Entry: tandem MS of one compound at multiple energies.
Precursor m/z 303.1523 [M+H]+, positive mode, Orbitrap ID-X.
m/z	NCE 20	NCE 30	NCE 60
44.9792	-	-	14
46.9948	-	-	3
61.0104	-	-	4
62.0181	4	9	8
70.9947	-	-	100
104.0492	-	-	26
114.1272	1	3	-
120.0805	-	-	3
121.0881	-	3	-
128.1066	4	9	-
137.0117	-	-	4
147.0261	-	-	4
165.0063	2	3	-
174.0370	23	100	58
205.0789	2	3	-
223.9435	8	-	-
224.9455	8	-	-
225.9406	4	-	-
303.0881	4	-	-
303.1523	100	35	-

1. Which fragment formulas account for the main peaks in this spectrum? 174.0370 C10H8NS+
2. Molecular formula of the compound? C17H22N2OS
3. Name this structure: methyl[(oxan-2-yl)methyl][(2-phenyl-1,3-thiazol-4-yl)methyl]amine
4. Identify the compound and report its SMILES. CN(Cc1csc(-c2ccccc2)n1)CC1CCCCO1
